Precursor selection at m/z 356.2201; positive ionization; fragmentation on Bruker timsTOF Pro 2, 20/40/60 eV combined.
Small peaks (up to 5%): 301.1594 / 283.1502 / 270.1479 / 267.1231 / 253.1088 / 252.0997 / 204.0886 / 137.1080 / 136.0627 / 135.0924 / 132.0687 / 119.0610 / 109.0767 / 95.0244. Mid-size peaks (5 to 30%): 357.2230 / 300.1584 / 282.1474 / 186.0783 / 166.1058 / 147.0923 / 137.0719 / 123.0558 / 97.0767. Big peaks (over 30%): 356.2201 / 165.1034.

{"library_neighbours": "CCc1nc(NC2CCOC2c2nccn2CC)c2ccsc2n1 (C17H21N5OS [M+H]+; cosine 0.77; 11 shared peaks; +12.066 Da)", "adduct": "[M+H]+", "candidate_formulas": "C15H26FN7O2 (-1.1 ppm), C15H34NO6P (+1.3 ppm), C18H25N7O (+2.2 ppm), C17H30ClN5O (-3.0 ppm), C13H31FN5O3P (-5.7 ppm); 33 CHNOPSFCl formulas within 10 ppm", "formula": "C18H25N7O", "fragments": "300.1584 C14H18N7O+, 282.1474 C14H16N7+, 165.1034 C9H13N2O+, 123.0558 C6H7N2O+, 97.0767 C5H9N2+", "smiles": "c1cnc(C2OCCC2Nc2ncnc3c2cnn3C(C)(C)C)n1CC"}
